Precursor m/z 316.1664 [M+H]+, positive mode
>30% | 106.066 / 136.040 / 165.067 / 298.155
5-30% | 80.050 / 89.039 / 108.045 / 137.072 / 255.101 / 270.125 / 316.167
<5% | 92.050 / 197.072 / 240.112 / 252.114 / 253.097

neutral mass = 315.1583
formula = C17H21N3O3
fragments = 298.155 C17H20N3O2+; 270.125 C15H16N3O2+; 165.067 C8H9N2O2+; 136.040 C7H6NO2+; 106.066 C7H8N+
smiles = CCOCc1ccc(NC(=O)c2c(C)c(C)nn(C)c2=O)cc1
name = N-[4-(ethoxymethyl)phenyl]-2,5,6-trimethyl-3-oxo-2,3-dihydropyridazine-4-carboxamide
instrument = Bruker timsTOF Pro 2
collision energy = 20/40/60 eV combined
ccs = 180.5
